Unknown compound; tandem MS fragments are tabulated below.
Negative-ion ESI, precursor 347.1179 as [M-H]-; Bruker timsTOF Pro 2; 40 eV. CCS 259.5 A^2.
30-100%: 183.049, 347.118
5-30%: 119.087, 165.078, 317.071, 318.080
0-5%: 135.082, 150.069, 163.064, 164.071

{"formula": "C16H20N4O3S", "rdbe": "9", "smiles": "CCCc1ccc(S(=O)(=O)Nc2cc3n(n2)CCN(C)C3=O)cc1"}
